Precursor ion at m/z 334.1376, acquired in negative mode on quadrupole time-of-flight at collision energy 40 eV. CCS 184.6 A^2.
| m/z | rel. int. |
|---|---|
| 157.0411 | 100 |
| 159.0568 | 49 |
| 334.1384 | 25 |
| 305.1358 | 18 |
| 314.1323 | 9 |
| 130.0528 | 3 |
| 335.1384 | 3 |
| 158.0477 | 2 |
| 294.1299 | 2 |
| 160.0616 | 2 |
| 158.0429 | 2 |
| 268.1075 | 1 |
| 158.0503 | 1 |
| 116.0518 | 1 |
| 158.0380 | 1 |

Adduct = [M-H]-
Formula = C17H19F2N3O2
Rdbe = 9
Smiles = O=C(Nc1ccc(-c2cnco2)cc1)C1CCN(CC(F)F)CC1
Name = 1-(2,2-difluoroethyl)-N-[4-(1,3-oxazol-5-yl)phenyl]piperidine-4-carboxamide
